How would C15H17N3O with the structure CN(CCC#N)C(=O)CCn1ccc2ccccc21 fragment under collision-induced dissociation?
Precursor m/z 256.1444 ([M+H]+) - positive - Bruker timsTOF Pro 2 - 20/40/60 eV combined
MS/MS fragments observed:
77.0386=10 C6H5+ | 103.0547=11 | 111.0557=6 C5H7N2O+ | 128.0500=3 C9H6N+ | 130.0658=100 C9H8N+ | 139.0871=7 C7H11N2O+ | 172.0763=13 C11H10NO+ | 256.1448=12 C15H18N3O+
Collision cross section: 152.6
